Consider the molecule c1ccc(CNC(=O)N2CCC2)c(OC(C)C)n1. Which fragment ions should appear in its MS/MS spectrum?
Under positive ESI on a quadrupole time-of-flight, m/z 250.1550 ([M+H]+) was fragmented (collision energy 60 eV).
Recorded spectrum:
80.050(100%)
108.045(65%)
78.035(17%)
